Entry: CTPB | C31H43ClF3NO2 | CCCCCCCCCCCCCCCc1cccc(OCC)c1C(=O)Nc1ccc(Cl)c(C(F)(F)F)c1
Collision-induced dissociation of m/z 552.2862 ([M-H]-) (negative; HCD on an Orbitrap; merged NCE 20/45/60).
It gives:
mass;Height
112.985;3
193.999;87
199.971;3
219.978;15
303.268;25
524.253;40
552.284;100
